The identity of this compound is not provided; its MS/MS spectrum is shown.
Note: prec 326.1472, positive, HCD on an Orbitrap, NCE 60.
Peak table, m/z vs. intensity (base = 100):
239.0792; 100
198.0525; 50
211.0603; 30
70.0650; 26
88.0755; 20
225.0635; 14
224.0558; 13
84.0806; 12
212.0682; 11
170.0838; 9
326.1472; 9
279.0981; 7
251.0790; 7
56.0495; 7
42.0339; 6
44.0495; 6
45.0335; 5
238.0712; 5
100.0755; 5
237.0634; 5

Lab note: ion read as [M+H]+, so M = 326.1472 - 1.0073 = 325.1399 Da.
Neutral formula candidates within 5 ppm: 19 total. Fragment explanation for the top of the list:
C14H15N9O -0.1 ppm, 100%
C16H18F3N3O -0.8 ppm, 100%
C11H24FN5OS2 -2.2 ppm, 94%
C13H19N5O5 +4.0 ppm, 100%
Both C16H18F3N3O and C14H15N9O account for the product ions equally. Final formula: C16H18F3N3O (-0.8 ppm, RDBE 8).
Subformula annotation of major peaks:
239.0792 C12H10F3N2+, loss of C4H9NO
225.0635 C11H8F3N2+, loss of C5H11NO
224.0558 C11H7F3N2+, loss of C5H12NO
198.0525 C10H7F3N+, loss of C6H12N2O
88.0755 C4H10NO+, loss of C12H9F3N2
84.0806 C5H10N+, loss of C11H9F3N2O
70.0650 C4H8N+, loss of C12H11F3N2O
Q: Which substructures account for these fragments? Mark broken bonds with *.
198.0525 *c1ccnc2cc(C(F)(F)F)ccc12
Pretty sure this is 2-{4-[7-(trifluoromethyl)quinolin-4-yl]piperazin-1-yl}ethan-1-ol, C16H18F3N3O, SMILES OCCN1CCN(c2ccnc3cc(C(F)(F)F)ccc23)CC1.
